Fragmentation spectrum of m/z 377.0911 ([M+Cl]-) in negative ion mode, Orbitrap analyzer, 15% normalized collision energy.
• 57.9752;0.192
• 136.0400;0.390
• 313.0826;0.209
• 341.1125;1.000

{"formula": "C18H18N2O5", "fragments": "313.0826 C16H13N2O5-; 136.0400 C7H6NO2-", "smiles": "CCOC(=O)C(Cc1ccc([N+](=O)[O-])cc1)NC(=O)c1ccccc1"}
